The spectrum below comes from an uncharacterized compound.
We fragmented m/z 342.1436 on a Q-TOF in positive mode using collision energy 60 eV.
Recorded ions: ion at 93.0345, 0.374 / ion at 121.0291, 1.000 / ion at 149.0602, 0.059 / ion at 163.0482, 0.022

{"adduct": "[M+H]+", "neutral_mass": "341.1351", "precursor_ion": "C16H19F3N3O2+", "fragments": "149.0602 C9H9O2+, 121.0291 C7H5O2+", "formula": "C16H18F3N3O2", "groups": "amide, benzene ring, imidazole, trifluoromethyl", "smiles": "FC(F)(F)Cn1ccnc1CN(C)C(=O)c1ccc(OCC)cc1"}
